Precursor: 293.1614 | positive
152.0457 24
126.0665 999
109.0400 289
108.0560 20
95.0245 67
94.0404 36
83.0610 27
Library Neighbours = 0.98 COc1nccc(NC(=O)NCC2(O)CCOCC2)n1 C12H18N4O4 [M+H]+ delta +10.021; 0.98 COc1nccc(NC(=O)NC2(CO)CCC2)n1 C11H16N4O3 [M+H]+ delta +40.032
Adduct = [M+H]+
Formula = C14H20N4O3
Fragments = 126.0665 C5H8N3O+; 109.0400 C5H5N2O+; 95.0245 C4H3N2O+; 94.0404 C4H4N3+
Rdbe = 7
Groups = methoxy, urea, pyrimidine
Smiles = COc1nccc(NC(=O)NC2CCOC(C3CC3)C2)n1
Instrument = Bruker timsTOF Pro 2
Collision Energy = 40 eV
Ccs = 178.1
